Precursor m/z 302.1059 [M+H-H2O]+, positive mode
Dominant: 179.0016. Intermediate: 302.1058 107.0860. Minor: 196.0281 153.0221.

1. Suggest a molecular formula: C16H18ClN3O2
2. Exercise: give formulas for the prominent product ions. 196.0281 C8H7ClN3O+; 179.0016 C8H4ClN2O+; 107.0860 C8H11+
3. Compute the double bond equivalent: 9
4. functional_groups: amide, alcohol, pyridine, pyrazole, aryl chloride
5. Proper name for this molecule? 4-chloro-N-{[1-(1-hydroxycyclobutyl)cyclopropyl]methyl}pyrazolo[1,5-a]pyridine-3-carboxamide
6. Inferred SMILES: O=C(NCC1(C2(O)CCC2)CC1)c1cnn2cccc(Cl)c12
7. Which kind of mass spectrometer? Bruker timsTOF Pro 2
8. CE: 20 eV
9. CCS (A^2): 165.6
